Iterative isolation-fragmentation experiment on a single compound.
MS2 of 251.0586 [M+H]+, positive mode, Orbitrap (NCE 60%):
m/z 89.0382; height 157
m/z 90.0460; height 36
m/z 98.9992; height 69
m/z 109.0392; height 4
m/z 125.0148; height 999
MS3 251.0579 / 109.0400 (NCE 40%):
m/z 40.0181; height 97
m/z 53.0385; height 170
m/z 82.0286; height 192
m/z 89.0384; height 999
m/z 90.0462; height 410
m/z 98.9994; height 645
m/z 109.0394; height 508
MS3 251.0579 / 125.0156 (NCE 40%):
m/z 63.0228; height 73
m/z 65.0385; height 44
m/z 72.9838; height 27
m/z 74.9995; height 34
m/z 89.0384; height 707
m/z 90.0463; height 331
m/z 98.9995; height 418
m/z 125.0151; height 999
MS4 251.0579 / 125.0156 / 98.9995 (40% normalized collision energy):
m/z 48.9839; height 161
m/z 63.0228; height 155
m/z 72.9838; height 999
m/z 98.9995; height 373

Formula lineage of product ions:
C12H12ClN2O2+, minus C7H7ClO gives C5H5N2O+
C12H12ClN2O2+, minus C5H6N2O2 gives C7H6Cl+, minus C2H2 gives C5H4Cl+
1. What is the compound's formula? C12H11ClN2O2
2. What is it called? 1-[(3-chlorophenyl)methyl]-3-methyl-1H-pyrazole-4-carboxylic acid
3. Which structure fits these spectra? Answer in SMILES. Cc1nn(Cc2cccc(Cl)c2)cc1C(=O)O
